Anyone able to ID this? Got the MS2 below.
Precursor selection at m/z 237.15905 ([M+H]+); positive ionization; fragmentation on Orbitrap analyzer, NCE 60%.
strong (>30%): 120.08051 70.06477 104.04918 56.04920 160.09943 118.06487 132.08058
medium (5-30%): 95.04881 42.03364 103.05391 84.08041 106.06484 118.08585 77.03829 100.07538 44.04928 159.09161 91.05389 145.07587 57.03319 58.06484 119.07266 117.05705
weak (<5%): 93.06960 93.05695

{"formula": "C13H20N2O2", "class": "Diazinanes / Piperazines", "smiles": "OCC(O)CN1CCN(c2ccccc2)CC1"}
